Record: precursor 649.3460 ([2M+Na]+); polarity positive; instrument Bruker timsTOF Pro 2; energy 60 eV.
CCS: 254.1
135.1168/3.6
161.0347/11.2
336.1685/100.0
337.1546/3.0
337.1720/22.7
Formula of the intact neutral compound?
C18H23N3O2
Which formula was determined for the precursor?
C36H46N6NaO4+
Which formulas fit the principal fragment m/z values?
336.1685 C18H23N3NaO2+, 161.0347 C8H5N2O2+, 135.1168 C10H15+
Structure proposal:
Cc1ocnc1C(=O)N(CCC#N)C12CC3CC(CC(C3)C1)C2
